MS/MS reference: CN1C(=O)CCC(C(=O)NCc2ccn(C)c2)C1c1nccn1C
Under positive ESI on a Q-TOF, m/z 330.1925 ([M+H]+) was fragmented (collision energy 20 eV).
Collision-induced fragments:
S [above 30% of base peak]: 330.1932 [C17H24N5O2+]; 194.1295 [C10H16N3O+]; 94.0656 [C6H8N+]. M [5-30%]: 249.1352 [C12H17N4O2+]; 220.1086 [C11H14N3O2+]; 163.0868 [C9H11N2O+].
